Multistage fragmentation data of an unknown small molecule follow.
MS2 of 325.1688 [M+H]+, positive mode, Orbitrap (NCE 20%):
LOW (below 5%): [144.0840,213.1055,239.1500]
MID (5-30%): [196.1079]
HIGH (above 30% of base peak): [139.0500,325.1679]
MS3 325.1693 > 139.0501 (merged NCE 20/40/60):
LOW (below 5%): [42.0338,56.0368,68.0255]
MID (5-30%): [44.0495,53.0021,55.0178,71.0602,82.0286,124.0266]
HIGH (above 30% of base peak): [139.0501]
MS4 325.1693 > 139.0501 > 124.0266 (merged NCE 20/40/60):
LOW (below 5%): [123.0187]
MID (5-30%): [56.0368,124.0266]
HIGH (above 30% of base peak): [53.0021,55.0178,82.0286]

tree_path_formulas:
C15H25N4O2S+ -(C9H18N2S)-> C6H7N2O2+ -(CH3)-> C5H4N2O2+
FORMULA: C15H24N4O2S
SMILES: COc1nn(C)cc1C(=O)N1CCCN(C2CCSC2)CC1
NAME: 1-(3-methoxy-1-methyl-1H-pyrazole-4-carbonyl)-4-(thiolan-3-yl)-1,4-diazepane
